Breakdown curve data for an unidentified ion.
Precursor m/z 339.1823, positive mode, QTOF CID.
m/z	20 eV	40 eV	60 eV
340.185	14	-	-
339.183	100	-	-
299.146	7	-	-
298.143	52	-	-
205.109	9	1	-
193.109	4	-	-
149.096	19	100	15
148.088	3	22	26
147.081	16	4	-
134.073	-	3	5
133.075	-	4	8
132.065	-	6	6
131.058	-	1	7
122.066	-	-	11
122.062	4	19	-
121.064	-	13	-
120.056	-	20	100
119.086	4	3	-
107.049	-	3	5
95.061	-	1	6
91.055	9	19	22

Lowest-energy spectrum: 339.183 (C19H23N4O2+) on top. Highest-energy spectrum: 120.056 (C6H6N3+) on top.
adduct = [M+H]+
fragments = 298.143 C16H18N4O2+, 149.096 C10H13O+, 148.088 C8H10N3+, 147.081 C10H11O+, 122.062 C7H8NO+, 121.064 C8H9O+, 120.056 C6H6N3+, 91.055 C7H7+
formula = C19H22N4O2
smiles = N1(c2nccc(C(=O)NCc3ccccc3OCC=C)n2)CCCC1
